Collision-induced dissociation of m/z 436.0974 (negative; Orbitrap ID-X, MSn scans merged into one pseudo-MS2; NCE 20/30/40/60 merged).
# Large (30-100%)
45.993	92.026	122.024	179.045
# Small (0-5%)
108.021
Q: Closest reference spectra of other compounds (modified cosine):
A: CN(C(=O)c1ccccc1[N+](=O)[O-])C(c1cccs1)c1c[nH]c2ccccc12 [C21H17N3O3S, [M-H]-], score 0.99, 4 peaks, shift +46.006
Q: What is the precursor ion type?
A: [M+HCOO]-
Q: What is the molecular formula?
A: C21H17N3O3S
Q: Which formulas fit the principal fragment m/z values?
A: 122.024 C6H4NO2-; 45.993 NO2-
Q: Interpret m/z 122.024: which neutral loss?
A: C16H14N2O3S
Q: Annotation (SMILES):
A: c1csc(C(c2c[nH]c3ccccc23)N(C)C(=O)c2cccc([N+](=O)[O-])c2)c1
